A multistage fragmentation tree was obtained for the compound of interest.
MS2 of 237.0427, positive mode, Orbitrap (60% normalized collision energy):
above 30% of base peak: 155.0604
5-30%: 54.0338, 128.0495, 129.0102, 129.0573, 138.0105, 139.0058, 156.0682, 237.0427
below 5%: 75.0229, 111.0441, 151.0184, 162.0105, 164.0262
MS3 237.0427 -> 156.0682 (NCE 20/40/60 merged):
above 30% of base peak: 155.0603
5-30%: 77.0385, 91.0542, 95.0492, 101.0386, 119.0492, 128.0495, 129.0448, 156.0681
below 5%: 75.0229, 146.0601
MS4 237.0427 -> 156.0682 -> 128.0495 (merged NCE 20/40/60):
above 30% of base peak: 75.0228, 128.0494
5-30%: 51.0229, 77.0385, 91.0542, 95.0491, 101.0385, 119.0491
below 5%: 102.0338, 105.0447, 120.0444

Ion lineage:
C11H10ClN2O2+ -(CH2ClO2)-> C10H8N2+ -(CH2N)-> C9H6N+
1. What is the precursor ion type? [M+H]+
2. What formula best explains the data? C11H9ClN2O2
3. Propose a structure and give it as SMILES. Cc1cn(-c2ccccc2Cl)nc1C(=O)O
